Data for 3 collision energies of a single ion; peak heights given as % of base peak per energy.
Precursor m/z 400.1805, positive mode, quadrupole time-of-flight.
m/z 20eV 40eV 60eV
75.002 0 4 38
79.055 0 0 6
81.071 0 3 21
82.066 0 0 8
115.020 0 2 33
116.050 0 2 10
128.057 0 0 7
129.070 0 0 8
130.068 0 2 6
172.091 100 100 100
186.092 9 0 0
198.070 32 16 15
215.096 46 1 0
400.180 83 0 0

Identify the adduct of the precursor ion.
[M+H]+
Annotate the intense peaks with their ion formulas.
215.096 C8H15N4OS+; 198.070 C8H12N3OS+; 172.091 C7H14N3S+
Determine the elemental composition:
C20H25N5O2S
What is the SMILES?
CC(C)CCc1nnc(NC(=O)NC2(c3ccc(C#N)cc3)CCOCC2)s1
